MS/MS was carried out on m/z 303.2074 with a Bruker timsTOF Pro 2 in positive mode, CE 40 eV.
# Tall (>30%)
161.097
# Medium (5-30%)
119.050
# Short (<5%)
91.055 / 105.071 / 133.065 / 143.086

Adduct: [M+H]+
Neutral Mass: 302.1994
Fragments: 161.097 C11H13O+; 119.050 C8H7O+; 91.055 C7H7+
Diagnostic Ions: 91.055 = benzyl/tropylium
Formula: C18H26N2O2
Smiles: CC(=O)NC1CCCN(Cc2ccc3c(c2)CC(C)(C)O3)C1
